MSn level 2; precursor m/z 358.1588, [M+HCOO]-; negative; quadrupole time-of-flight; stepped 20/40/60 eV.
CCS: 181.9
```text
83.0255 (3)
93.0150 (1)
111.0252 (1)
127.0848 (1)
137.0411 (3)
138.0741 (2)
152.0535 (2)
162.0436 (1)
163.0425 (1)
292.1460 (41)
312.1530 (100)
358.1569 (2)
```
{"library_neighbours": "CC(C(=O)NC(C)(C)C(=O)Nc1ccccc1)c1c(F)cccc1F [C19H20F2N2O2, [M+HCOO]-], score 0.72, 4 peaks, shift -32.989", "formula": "C15H21F2N3O2", "precursor_ion": "C16H22F2N3O4-", "fragments": "312.1530 C15H20F2N3O2-, 292.1460 C15H19FN3O2-, 83.0255 C3H3N2O-", "neutral_losses": "CH2O2 (formic acid from the adduct) to 312.1530", "smiles": "C1(N(C)C)CN(C(=O)NC(C)c2ccc(F)cc2F)CC1O", "name": "(3S,4S)-N-[(1R)-1-(2,4-difluorophenyl)ethyl]-3-(dimethylamino)-4-hydroxypyrrolidine-1-carboxamide"}
